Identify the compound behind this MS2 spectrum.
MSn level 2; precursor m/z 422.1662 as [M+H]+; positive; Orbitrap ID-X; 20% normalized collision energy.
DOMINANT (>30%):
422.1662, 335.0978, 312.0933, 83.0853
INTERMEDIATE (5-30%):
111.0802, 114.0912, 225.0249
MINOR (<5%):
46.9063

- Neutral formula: C21H28ClN3O2S
- Enter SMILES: Cc1c(Cl)ccc2sc(N(CCN3CCOCC3)C(=O)C3CCCCC3)nc12
